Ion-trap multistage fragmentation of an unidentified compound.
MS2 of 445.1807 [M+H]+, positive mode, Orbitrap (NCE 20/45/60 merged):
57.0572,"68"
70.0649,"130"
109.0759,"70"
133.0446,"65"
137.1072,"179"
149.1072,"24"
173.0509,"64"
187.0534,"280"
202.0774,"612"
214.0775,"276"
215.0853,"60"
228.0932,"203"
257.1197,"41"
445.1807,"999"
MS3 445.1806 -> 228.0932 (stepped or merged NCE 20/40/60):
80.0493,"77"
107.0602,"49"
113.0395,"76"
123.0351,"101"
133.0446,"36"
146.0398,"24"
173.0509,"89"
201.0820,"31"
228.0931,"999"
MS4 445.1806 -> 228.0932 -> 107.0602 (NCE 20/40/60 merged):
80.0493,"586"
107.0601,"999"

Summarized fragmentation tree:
C21H26FN6O2S+ -(C8H15N3O2S)-> C13H11FN3+ -(C7H4FN)-> C6H7N2+
FORMULA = C21H25FN6O2S
SMILES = CCn1nc(C)c(S(=O)(=O)N(C)C2CN(c3ccc(-c4ccc(F)cc4)nn3)C2)c1C
